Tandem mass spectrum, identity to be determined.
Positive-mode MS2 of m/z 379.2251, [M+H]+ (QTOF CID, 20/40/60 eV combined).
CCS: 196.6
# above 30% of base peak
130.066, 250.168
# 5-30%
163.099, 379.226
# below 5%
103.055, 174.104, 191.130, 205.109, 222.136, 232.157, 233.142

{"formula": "C21H26N6O", "smiles": "CNC(=O)c1nc(C)c(C)c(N2CCC(NCc3ccc4[nH]ccc4c3)C2)n1", "name": "4-[(3R)-3-{[(1H-indol-5-yl)methyl]amino}pyrrolidin-1-yl]-N,5,6-trimethylpyrimidine-2-carboxamide"}
